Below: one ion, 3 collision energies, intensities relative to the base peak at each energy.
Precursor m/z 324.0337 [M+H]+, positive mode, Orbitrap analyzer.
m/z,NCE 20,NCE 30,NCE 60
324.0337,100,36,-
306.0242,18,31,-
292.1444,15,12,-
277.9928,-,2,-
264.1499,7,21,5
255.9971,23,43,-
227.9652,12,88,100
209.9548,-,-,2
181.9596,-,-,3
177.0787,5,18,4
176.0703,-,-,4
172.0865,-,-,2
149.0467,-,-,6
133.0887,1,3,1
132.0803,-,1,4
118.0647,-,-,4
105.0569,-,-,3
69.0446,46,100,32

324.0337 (C13H15BrN3O2+) rules the low-energy spectrum, and 227.9652 (C8H7BrNO2+) rules the high-energy one.
- Annotated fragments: 306.0242 C13H13BrN3O+; 255.9971 C10H11BrNO2+; 227.9652 C8H7BrNO2+; 177.0787 C10H11NO2+; 69.0446 C3H5N2+
- Formula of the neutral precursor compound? C13H14BrN3O2
- Deduced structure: O=C(O)c1cc(Br)cc(NCCCn2ccnc2)c1
